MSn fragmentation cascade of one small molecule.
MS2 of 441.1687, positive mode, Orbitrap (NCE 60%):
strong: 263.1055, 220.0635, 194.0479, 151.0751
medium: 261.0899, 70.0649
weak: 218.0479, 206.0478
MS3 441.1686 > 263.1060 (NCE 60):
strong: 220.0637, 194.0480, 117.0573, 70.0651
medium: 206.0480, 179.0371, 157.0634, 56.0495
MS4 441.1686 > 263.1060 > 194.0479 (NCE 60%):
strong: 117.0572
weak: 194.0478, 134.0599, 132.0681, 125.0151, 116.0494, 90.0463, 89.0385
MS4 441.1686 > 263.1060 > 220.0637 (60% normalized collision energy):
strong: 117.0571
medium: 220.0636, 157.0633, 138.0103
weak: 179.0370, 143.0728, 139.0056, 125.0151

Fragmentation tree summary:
C23H26ClN4O3+ -(C10H10O3)-> C13H16ClN4+ -(C4H7N)-> C9H9ClN3+
C23H26ClN4O3+ -(C10H10O3)-> C13H16ClN4+ -(C2H5N)-> C11H11ClN3+
Give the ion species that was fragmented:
[M+H]+
Deduce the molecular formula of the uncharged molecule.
C23H25ClN4O3
Canonical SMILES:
COc1ccc(CC(=O)N2CCN(c3nccn3-c3cccc(Cl)c3)CC2)cc1OC
